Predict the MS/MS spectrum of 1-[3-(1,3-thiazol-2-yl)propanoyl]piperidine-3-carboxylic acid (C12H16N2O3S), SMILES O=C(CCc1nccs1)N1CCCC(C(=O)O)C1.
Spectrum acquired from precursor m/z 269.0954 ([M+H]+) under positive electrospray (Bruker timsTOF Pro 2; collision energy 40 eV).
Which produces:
- 140.0169 (100) (C6H6NOS+)
- 112.0219 (85) (C5H6NS+)
- 98.0064 (31) (C4H4NS+)
